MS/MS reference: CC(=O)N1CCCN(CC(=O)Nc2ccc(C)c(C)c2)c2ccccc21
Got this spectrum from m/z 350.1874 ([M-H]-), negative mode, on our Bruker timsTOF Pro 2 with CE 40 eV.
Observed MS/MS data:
ABUNDANT: 120.082 [C8H10N-],308.178 [C19H22N3O-]
LESS ABUNDANT: 117.045 [C7H5N2-],131.060 [C8H7N2-],145.042 [C8H5N2O-]
LOW ABUNDANCE: 116.051 [C8H6N-],159.056 [C9H7N2O-],187.086 [C11H11N2O-]
CCS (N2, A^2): 195.3
